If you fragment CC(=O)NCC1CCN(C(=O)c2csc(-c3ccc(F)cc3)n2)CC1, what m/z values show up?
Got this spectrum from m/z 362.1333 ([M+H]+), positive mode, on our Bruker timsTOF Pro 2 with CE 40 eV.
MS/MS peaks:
<mz_array>98.097 134.040 178.013 206.008 303.096</mz_array>
<intensity_array>20 4 13 100 3</intensity_array>
<assignment>"C6H12N+" "" "C9H5FNS+" "C10H5FNOS+" "C16H16FN2OS+"</assignment>
CCS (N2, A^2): 180.5
